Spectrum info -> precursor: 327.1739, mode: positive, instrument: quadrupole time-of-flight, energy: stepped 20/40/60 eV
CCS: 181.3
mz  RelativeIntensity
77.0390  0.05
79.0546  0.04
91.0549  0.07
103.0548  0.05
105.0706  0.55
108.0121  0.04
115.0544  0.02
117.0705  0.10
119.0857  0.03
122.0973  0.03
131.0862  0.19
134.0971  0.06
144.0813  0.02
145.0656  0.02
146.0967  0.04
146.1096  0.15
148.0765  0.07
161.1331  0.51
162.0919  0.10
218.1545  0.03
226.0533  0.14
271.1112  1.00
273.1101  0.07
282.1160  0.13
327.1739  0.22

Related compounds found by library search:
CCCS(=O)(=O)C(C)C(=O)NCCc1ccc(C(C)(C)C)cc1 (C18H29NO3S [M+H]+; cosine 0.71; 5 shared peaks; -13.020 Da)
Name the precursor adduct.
[M+H]+
What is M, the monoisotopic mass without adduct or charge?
326.1664
What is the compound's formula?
C16H26N2O3S
Fingerprint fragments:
91.0549 = benzyl/tropylium
What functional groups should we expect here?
amide, sulfonamide, benzene ring
Identify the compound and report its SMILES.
CN(C)S(=O)(=O)CC(=O)NCCc1ccc(C(C)(C)C)cc1
